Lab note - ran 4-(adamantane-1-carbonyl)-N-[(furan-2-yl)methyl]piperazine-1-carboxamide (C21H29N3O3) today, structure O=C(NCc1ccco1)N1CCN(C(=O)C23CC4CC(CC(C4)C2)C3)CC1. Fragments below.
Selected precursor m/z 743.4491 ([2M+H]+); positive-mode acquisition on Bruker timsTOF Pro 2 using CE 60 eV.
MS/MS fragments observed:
81.035 (6) <C5H5O+>
85.078 (3) <C4H9N2+>
135.117 (100) <C10H15+>
140.085 (3)
167.116 (3) <C9H15N2O+>
249.195 (2) <C15H25N2O+>
